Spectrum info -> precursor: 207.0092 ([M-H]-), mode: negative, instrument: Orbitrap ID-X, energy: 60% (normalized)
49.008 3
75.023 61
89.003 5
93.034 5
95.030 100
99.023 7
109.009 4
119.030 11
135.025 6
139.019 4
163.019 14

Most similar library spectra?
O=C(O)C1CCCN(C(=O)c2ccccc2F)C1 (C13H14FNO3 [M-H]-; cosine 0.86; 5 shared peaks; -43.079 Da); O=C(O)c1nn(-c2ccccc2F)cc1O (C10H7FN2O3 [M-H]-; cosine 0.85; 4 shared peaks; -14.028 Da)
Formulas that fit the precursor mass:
C7H10Cl2N2O (-2.6 ppm), C11H6F2S (+3.1 ppm), C10H5FO4 (-3.4 ppm); 8 CHNOPSFCl formulas within 5 ppm
From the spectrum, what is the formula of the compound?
C10H5FO4
Hydrogen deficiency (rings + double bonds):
8
Substructures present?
carboxylic acid; benzene ring; aryl fluoride
What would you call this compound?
7-Fluoro-4-oxo-4H-chromene-2-carboxylic acid
Please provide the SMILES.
O=C(O)c1cc(=O)c2ccc(F)cc2o1
